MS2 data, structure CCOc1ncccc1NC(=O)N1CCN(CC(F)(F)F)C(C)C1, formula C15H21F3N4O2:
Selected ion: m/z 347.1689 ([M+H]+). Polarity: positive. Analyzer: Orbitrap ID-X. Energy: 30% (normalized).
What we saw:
137.0345(100.0) "C6H5N2O2+"
165.0659(81.7) "C8H9N2O2+"
183.1104(72.2) "C7H14F3N2+"
209.0897(22.5) "C8H12F3N2O+"
58.0651(4.4) "C3H8N+"
126.0525(3.0) "C4H7F3N+"
181.0949(2.4) "C7H12F3N2+"
